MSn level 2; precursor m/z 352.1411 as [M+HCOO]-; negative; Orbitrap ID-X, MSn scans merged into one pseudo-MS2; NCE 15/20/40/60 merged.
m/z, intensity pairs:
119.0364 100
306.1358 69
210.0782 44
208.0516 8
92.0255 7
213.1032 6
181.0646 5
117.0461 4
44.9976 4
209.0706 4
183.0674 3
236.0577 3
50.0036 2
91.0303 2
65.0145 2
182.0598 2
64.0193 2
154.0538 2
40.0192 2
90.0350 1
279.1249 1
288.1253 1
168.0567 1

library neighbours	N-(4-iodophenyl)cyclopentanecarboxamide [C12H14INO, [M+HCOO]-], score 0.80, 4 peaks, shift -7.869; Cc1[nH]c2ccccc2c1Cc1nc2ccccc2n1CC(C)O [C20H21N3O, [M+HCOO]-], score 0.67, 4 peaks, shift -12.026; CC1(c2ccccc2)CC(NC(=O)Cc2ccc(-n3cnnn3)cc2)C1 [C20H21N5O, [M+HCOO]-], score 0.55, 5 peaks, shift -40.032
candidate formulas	C17H25NS2 (+0.2 ppm), C13H22FNO6 (-0.7 ppm), C9H21N7O3S (+0.8 ppm), C17H17N5O (-1.3 ppm), C11H22ClF4N3 (-3.1 ppm); 11 CHNOPSFCl formulas within 5 ppm
formula	C17H17N5O
fragments	306.1358 C17H16N5O-; 210.0782 C11H8N5-; 209.0706 C11H7N5-; 119.0364 C5H3N4-
smiles	O=C(Nc1cccc(-c2ccc3nncn3n2)c1)C1CCCC1
